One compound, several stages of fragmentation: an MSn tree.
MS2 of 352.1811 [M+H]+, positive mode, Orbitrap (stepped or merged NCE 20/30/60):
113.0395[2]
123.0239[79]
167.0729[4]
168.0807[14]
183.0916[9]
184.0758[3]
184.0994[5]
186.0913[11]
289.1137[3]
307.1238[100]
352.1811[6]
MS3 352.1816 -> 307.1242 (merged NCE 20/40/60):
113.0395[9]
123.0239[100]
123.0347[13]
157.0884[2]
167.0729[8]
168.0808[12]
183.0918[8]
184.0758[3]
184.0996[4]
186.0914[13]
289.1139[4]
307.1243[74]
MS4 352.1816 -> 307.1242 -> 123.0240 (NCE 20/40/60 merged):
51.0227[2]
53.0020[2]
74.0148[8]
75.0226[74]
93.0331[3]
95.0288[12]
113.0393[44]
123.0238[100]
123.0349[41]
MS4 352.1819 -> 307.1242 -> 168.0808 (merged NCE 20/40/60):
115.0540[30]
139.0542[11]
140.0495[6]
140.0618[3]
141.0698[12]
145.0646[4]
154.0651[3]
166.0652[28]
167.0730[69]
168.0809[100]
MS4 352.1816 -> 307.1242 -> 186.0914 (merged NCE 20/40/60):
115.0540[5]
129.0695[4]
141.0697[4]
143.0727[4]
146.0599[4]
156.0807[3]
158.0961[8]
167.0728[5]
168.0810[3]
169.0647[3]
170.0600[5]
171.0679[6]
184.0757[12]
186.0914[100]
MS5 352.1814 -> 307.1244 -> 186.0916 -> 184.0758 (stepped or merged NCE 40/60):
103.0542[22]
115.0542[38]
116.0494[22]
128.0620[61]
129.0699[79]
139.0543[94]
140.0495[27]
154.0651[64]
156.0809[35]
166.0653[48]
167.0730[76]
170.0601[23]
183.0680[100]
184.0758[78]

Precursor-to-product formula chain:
C21H23FN3O+ -(C2H7N)-> C19H16FN2O+ -(C12H12N2)-> C7H4FO+
C21H23FN3O+ -(C2H7N)-> C19H16FN2O+ -(C7H6FNO)-> C12H10N+
Question: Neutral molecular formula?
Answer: C21H22FN3O
Question: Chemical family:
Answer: Organoheterocyclic compounds > Indoles and derivatives > Carbazoles
Question: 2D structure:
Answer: CN(C)C1CCc2[nH]c3ccc(NC(=O)c4ccc(F)cc4)cc3c2C1
